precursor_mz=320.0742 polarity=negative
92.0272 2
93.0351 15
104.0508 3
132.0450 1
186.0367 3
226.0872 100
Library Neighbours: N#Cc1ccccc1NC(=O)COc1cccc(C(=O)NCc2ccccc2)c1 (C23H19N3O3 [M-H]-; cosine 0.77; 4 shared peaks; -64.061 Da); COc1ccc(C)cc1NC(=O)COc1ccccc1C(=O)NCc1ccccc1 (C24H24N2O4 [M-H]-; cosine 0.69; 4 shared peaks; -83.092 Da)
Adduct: [M-H]-
Formula: C16H13F2NO4
Fragments: 226.0872 C14H12NO2-; 104.0508 C7H6N-; 93.0351 C6H5O-
Rdbe: 10
Smiles: N(Cc1cccc(C(=O)O)c1)C(=O)c1cccc(OC(F)F)c1
Instrument: Bruker timsTOF Pro 2
Collision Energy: 40 eV
Ccs: 169.8
